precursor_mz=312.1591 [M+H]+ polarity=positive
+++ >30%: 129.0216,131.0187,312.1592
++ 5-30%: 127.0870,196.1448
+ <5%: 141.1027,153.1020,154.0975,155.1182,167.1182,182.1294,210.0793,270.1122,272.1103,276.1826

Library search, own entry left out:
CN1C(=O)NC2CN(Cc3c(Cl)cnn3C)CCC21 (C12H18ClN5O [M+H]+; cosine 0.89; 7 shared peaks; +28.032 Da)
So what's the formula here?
C14H22ClN5O
Composition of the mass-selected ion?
C14H23ClN5O+
Loss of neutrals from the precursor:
C3H6 (propene) to 270.1122
Substructures:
tertiary amine; urea; piperidine; pyrazole; aryl chloride
SMILES:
C1C2NC(=O)N(C(C)C)C2CCN1Cc1c(Cl)cnn1C
MS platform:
Bruker timsTOF Pro 2
Energy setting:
20 eV
CCS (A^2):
169.9
